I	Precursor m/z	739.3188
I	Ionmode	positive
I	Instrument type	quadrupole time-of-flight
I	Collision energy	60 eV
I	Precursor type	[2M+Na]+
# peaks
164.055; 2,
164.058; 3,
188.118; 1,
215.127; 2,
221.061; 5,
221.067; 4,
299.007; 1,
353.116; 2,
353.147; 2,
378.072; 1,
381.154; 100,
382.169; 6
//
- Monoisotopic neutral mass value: 358.1641
- Empirical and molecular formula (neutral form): C18H22N4O4
- Which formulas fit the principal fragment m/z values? 221.067 C9H9N4O3+
- Predicted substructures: amide, alcohol, methoxy, benzene ring
- Give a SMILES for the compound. C1OCC(n2cc(C(=O)NC3(c4cccc(OC)c4)CCC3)nn2)C1O
